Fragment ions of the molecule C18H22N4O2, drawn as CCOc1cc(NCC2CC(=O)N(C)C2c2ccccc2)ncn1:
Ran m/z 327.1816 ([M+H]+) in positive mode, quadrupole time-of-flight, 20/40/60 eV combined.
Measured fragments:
mz: 82.029, int: 0.04 C4H4NO+
mz: 91.055, int: 0.22 C7H7+
mz: 117.071, int: 0.04 C9H9+
mz: 120.082, int: 0.05 C8H10N+
mz: 124.051, int: 0.31 C5H6N3O+
mz: 129.070, int: 0.06 C10H9+
mz: 131.086, int: 0.12 C10H11+
mz: 152.083, int: 0.28 C7H10N3O+
mz: 176.108, int: 0.07 C11H14NO+
mz: 188.108, int: 0.03 C12H14NO+
mz: 255.113, int: 0.07
mz: 296.139, int: 0.04 C17H18N3O2+
mz: 299.151, int: 0.08 C16H19N4O2+
mz: 327.182, int: 1.00 C18H23N4O2+
